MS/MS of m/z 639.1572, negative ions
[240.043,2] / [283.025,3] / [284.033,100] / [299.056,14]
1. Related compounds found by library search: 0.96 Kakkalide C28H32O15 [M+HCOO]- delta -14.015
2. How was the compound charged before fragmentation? [M+HCOO]-
3. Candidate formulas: C27H30O15 (+0.9 ppm), C17H33ClF5N6O5PS (+1.8 ppm), C18H27ClF4N8O8 (+2.3 ppm), C35H23ClN6O2 (+3.2 ppm); 455 CHNOPSFCl formulas within 5 ppm
4. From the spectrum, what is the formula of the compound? C27H30O15
5. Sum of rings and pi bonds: 13
6. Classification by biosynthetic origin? Shikimates and Phenylpropanoids; Isoflavonoids
7. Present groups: phenol, alcohol, methoxy, glycoside, benzene ring
8. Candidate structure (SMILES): COc1c(OC2OC(COC3OCC(O)C(O)C3O)C(O)C(O)C2O)cc2occ(-c3ccc(O)cc3)c(=O)c2c1O
9. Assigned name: Tectorigenin 7-O-xylosylglucoside
10. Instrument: Orbitrap ID-X
11. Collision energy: NCE 60
